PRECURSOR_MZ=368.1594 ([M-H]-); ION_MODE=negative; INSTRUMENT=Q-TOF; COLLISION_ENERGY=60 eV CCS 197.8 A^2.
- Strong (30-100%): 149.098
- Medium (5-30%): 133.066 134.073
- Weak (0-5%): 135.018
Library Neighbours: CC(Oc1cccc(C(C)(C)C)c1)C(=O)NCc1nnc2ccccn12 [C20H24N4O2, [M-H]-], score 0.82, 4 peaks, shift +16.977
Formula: C18H22F3N3O2
Fragments: 149.098 C10H13O-, 135.018 C4H2F3N2-, 133.066 C9H9O-
Smiles: CC(C)(C)c1ccc(OCCNC(=O)Cn2ccc(C(F)(F)F)n2)cc1
